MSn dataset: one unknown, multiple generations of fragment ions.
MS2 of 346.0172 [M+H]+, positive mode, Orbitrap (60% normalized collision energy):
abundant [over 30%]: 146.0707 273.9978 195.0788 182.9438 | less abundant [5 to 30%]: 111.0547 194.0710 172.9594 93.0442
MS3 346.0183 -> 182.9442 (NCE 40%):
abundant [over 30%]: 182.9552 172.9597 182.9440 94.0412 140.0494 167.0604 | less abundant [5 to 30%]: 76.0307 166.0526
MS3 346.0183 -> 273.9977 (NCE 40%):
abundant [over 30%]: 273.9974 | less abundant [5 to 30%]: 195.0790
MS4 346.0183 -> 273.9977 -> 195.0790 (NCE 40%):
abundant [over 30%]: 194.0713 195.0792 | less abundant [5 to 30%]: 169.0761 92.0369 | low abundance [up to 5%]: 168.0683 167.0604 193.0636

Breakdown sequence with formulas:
C15H13BrN3O2+ -(C8H9N3O)-> C7H4BrO+
C15H13BrN3O2+ -(C3H4O2)-> C12H9BrN3+ -(Br)-> C12H9N3+
Q: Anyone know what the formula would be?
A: C15H12BrN3O2
Q: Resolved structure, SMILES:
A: O=C1CCN(C(=O)c2ccc(Br)cc2)c2cnccc2N1
